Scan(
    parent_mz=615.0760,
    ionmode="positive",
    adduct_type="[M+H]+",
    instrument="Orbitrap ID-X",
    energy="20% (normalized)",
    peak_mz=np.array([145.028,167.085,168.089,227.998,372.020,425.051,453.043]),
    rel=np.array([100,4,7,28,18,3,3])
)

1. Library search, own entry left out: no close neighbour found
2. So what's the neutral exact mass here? 614.0681
3. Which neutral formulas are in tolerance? C24H21ClF2N4O9S (+0.2 ppm), C29H24Cl2N2O7S (+1.0 ppm), C17H28F5O12PS2 (+1.2 ppm), C25H31Cl2F2O5PS2 (-1.4 ppm), C20H20F6O15 (-3.1 ppm); 587 CHNOPSFCl formulas within 5 ppm
4. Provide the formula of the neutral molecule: C29H24Cl2N2O7S
5. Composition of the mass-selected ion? C29H25Cl2N2O7S+
6. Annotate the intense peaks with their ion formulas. 227.998 C10H8Cl2NO+; 145.028 C9H5O2+
7. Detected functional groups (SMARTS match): carboxylic acid; amide; sulfone; benzene ring; furan; aryl chloride
8. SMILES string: c1(S(C)(=O)=O)cccc(CC(NC(=O)c2c(Cl)cc3c(c2Cl)CCN(C(=O)c2ccc4ccoc4c2)C3)C(=O)O)c1
9. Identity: Lifitegrast
